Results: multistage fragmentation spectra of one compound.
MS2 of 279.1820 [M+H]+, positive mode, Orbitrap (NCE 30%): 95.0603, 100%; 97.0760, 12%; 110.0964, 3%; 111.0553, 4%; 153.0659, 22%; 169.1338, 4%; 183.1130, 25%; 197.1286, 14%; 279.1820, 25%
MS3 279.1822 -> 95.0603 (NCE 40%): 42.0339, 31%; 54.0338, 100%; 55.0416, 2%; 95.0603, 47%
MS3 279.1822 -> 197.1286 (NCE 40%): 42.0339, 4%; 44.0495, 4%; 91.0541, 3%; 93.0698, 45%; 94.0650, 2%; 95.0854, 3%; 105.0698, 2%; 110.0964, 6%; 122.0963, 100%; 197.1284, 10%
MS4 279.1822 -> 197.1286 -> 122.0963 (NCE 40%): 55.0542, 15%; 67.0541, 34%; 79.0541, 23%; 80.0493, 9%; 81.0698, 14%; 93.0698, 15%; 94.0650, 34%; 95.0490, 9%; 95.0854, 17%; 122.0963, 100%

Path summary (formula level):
C14H23N4O2+ -(C9H16N2O2)-> C5H7N2+
C14H23N4O2+ -(C4H6N2)-> C10H17N2O2+ -(C2H5NO2)-> C8H12N+
Formula	C14H22N4O2
Smiles	Cn1ccnc1COCC(=O)NC12CCCC1NCC2
Name	2-[(1-methyl-1H-imidazol-2-yl)methoxy]-N-{octahydrocyclopenta[b]pyrrol-3a-yl}acetamide
